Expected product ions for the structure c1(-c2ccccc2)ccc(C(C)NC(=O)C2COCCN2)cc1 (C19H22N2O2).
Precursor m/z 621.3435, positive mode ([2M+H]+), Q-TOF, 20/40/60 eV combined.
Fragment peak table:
strong [30-100%] at m/z 181.1017 [C14H13+],311.1767 [C19H23N2O2+].
medium [5-30%] at m/z 86.0602 [C4H8NO+],131.0808 [C5H11N2O2+].
weak [0-5%] at m/z 166.0758 [C13H10+].
Collision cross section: 248.8
